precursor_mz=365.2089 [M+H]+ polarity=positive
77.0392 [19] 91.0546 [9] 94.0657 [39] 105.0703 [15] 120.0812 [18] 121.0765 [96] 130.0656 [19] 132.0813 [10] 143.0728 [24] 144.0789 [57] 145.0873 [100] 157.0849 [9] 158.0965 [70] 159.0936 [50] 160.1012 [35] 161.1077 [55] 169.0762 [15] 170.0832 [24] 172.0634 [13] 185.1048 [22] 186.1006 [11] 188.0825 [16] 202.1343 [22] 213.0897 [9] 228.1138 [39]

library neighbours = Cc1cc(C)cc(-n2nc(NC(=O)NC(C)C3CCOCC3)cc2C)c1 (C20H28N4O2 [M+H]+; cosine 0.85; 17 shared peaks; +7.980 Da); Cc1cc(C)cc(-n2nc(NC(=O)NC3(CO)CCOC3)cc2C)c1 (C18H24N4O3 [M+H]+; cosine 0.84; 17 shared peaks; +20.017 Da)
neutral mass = 364.2012
formula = C20H24N6O
diagnostic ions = 77.0392 = phenyl
rdbe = 12
groups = urea; benzene ring; pyrazole
smiles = Cc1cc(C)cc(-n2nc(NC(=O)NC3CCc4[nH]ncc4C3)cc2C)c1
instrument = Bruker timsTOF Pro 2
collision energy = 60 eV
ccs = 204.7
